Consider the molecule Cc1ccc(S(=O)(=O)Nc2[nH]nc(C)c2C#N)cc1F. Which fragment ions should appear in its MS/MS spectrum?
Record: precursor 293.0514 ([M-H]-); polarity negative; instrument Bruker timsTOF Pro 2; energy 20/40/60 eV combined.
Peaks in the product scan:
89.0401 15 C7H5-
109.0464 63 C7H6F-
120.0442 2
121.0518 3 C5H5N4-
125.0415 4
173.0078 79 C7H6FO2S-
293.0518 100 C12H10FN4O2S-
Ion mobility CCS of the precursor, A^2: 163.1
